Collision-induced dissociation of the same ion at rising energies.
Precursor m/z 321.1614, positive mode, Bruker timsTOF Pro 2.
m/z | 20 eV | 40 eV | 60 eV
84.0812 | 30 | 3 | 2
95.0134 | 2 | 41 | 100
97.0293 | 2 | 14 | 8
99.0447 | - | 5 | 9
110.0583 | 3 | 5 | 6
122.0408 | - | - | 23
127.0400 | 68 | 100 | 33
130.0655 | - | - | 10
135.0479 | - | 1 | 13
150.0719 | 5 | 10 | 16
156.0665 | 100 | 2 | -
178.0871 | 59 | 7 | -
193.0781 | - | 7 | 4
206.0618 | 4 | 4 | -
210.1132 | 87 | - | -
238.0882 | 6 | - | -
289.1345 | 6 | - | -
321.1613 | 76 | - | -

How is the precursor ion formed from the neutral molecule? [M+H]+
Give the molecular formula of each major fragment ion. 210.1132 C11H16NO3+, 156.0665 C7H10NO3+, 150.0719 C9H9FN+, 135.0479 C8H6FN+, 130.0655 C9H8N+, 127.0400 C6H7O3+, 122.0408 C7H5FN+, 84.0812 C5H10N+
So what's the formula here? C17H21FN2O3
Structure, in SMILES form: COC(=O)C1(C(=O)N2CCC(Nc3ccccc3F)CC2)CC1
